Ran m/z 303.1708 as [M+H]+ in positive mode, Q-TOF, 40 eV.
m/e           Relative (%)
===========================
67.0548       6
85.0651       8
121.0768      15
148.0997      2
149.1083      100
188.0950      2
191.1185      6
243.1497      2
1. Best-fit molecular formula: C17H22N2O3
2. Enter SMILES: CC(=O)N1CCCN(C(=O)C2CCCOC2)c2ccccc21
